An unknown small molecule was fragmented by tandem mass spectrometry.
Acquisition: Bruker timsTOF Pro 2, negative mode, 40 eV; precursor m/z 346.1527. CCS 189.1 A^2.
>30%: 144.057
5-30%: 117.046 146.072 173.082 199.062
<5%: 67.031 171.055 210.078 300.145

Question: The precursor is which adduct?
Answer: [M+HCOO]-
Question: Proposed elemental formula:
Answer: C15H19N5O2
Question: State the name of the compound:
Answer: 3-[(oxolan-3-yl)methyl]-1-{[2-(1H-pyrazol-1-yl)pyridin-4-yl]methyl}urea
Question: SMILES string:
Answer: O=C(NCc1ccnc(-n2cccn2)c1)NCC1CCOC1
